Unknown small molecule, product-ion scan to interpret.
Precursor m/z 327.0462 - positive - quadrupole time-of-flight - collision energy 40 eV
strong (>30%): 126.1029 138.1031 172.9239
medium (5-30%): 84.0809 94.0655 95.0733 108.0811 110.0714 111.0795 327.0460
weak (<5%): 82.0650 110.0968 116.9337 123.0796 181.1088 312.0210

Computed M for [M+H]+: 327.0462 - 1.0073 = 326.0389
Allowing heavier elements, C12H15BrN4O2 fits at +3.3 ppm (RDBE 7).
My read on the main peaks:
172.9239 C5H2BrO2+, loss of C7H14N4
138.1031 C7H12N3+, loss of C5H4BrNO2
126.1029 C6H12N3+, loss of C6H4BrNO2
110.0714 C5H8N3+, loss of C7H8BrNO2
Rough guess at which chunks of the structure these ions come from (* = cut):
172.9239 *C(=O)c1occc1Br
138.1031 *Cc1nnc(C(C)C)n1C
126.1029 *c1nnc(C(C)C)n1C
Verdict: 3-bromo-N-{[4-methyl-5-(propan-2-yl)-4H-1,2,4-triazol-3-yl]methyl}furan-2-carboxamide, formula C12H15BrN4O2, SMILES CC(C)c1nnc(CNC(=O)c2occc2Br)n1C.
